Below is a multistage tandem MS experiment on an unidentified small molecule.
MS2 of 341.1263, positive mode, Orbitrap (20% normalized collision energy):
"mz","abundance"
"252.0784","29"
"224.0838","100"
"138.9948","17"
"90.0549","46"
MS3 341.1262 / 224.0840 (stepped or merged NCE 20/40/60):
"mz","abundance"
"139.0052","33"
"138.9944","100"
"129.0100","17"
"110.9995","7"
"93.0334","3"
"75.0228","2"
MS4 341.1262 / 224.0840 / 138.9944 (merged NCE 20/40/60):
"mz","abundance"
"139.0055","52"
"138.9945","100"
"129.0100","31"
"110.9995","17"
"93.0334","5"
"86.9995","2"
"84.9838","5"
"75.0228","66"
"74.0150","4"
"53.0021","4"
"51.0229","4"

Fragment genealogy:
C16H22ClN2O4+, minus C4H7NO3 gives C12H15ClNO+, minus C5H11N gives C7H4ClO+
- Identify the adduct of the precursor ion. [M+H]+
- What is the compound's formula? C16H21ClN2O4
- 2D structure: CC(C)CC(NC(=O)c1ccc(Cl)cc1)C(=O)NCCC(=O)O
